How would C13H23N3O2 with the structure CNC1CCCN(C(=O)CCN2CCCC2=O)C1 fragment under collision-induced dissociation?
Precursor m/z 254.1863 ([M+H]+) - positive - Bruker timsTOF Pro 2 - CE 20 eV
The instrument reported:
strong (>30%): 140.071 254.187
medium (5-30%): 98.061 169.135
weak (<5%): 84.081
Ion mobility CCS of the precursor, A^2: 152.8
